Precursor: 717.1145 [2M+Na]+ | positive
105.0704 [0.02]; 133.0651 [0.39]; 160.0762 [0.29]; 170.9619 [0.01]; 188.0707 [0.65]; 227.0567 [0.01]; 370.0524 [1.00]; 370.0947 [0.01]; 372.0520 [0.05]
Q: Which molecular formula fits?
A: C17H14FNO4S
Q: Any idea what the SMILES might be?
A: COc1ccc(-c2nc(CS(=O)(=O)c3ccc(F)cc3)co2)cc1
Q: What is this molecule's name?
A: 4-[(4-fluorobenzenesulfonyl)methyl]-2-(4-methoxyphenyl)-1,3-oxazole
Q: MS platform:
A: Bruker timsTOF Pro 2
Q: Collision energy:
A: 60 eV
Q: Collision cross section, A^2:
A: 247.9
